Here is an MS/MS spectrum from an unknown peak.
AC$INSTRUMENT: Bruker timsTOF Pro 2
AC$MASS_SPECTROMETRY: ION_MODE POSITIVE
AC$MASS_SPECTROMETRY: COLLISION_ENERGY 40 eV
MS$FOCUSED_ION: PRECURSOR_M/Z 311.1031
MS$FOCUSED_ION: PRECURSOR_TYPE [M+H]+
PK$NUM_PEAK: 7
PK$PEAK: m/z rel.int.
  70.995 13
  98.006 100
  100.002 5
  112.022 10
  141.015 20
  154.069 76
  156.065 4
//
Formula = C15H16F2N2OS
Smiles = CC(C)(C)c1nc(CNC(=O)c2c(F)cccc2F)cs1
